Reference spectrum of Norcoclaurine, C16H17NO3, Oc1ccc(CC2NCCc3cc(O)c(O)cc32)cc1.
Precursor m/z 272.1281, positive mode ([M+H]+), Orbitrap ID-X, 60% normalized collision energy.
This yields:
strong (>30%): 107.0490 [C7H7O+]
medium (5-30%): 115.0541 [C9H7+] 121.0283 [C7H5O2+] 123.0439 [C7H7O2+] 143.0491 [C10H7O+]
weak (<5%): 79.0540 [C6H7+] 91.0540 [C7H7+] 95.0489 [C6H7O+] 145.0647 [C10H9O+] 161.0597 [C10H9O2+] 194.0729 [C14H10O+] 209.0964 [C15H13O+]
